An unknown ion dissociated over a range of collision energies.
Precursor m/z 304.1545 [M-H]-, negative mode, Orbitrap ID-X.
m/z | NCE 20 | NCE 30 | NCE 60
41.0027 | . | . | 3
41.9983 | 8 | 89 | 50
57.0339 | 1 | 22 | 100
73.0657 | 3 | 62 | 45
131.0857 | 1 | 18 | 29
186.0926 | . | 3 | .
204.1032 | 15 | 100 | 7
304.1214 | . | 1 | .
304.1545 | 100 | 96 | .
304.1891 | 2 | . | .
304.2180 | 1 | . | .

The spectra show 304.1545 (C17H22NO4-) as the strongest signal at low energy, with 57.0339 (C3H5O-) taking its place at high energy.
Chemical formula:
C17H23NO4
Translate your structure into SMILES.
Cc1ccc(C2CN(C(=O)OC(C)(C)C)CC2C(=O)O)cc1
